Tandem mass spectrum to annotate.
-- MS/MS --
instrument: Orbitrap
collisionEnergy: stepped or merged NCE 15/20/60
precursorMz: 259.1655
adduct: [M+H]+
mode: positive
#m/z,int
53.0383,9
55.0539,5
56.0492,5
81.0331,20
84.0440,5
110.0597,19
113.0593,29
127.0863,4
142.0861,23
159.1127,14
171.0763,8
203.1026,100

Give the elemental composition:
C12H22N2O4
Identify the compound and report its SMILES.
COC(=O)C1CNCCC1NC(=O)OC(C)(C)C
